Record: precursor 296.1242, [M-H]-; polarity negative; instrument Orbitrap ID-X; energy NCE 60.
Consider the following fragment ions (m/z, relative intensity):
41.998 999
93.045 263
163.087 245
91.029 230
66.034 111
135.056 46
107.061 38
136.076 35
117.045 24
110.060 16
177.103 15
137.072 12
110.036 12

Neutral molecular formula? C13H19N3O5. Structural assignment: CC(C)C(=O)Nc1ccn(C2CC(O)C(CO)O2)c(=O)n1.
